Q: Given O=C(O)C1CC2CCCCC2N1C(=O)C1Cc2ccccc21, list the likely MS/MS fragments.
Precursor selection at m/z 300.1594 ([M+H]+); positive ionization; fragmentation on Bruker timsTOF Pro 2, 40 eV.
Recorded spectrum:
#mz	Relative intensity [%]	Ion
103.055	100	C8H7+
105.070	37	C8H9+
124.113	34	C8H14N+
122.097	29	C8H12N+
95.086	21	C7H11+
170.118	11	C9H16NO2+
77.039	10	C6H5+
168.102	9	C9H14NO2+
79.055	9	C6H7+
130.065	8	C9H8N+
81.070	8	C6H9+
254.154	5	C17H20NO+
93.070	4	C7H9+
131.049	4	C9H7O+
158.060	4	C10H8NO+
74.024	3	C2H4NO2+
120.082	3	C8H10N+
226.160	3	C16H20N+
107.086	3	C8H11+
121.065	3	C8H9O+
Ion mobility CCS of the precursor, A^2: 169.9
